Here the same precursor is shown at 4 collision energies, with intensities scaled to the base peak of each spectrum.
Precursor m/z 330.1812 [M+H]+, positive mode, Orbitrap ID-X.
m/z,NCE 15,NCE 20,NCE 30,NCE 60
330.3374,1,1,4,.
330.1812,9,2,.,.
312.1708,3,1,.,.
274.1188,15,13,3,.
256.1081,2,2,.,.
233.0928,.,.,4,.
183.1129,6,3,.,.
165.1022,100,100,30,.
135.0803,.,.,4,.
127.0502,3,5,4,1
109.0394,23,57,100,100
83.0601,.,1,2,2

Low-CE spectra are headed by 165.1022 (C9H13N2O+); high-CE spectra are headed by 109.0394 (C5H5N2O+).
fragments	274.1188 C14H16N3O3+; 165.1022 C9H13N2O+; 109.0394 C5H5N2O+
formula	C18H23N3O3
smiles	Cc1c(C(=O)NCC(C(=O)O)c2ccccc2)cnn1C(C)(C)C
